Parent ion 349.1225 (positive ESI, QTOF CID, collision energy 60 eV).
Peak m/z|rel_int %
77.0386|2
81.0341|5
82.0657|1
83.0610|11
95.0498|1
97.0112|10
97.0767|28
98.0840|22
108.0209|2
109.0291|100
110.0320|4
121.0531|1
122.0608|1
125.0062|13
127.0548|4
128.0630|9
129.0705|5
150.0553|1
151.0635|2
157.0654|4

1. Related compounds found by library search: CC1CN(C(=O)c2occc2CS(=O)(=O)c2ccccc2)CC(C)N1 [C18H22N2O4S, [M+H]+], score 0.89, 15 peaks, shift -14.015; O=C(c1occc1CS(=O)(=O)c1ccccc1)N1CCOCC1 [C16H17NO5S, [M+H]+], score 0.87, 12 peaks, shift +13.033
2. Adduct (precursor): [M+H]+
3. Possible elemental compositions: C17H20N2O4S (+2.4 ppm), C12H27Cl2N2O3P (+4.6 ppm), C9H16F4N6O4 (-4.9 ppm), C11H23Cl2FN4O3 (+6.0 ppm), C11H25O10P (-9.5 ppm); 94 CHNOPSFCl formulas within 10 ppm
4. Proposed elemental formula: C17H20N2O4S
5. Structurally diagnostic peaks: 77.0386 = phenyl
6. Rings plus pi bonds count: 9
7. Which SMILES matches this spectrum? CC1CN(C(=O)c2occc2CS(=O)(=O)c2ccccc2)CCN1
8. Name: 1-{3-[(benzenesulfonyl)methyl]furan-2-carbonyl}-3-methylpiperazine
